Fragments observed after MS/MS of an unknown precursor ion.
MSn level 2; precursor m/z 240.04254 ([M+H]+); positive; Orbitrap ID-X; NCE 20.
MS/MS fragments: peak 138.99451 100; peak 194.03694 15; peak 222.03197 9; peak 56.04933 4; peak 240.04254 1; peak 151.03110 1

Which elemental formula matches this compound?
C11H10ClNO3
Elucidated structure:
O=C(NC1(C(=O)O)CC1)c1ccccc1Cl
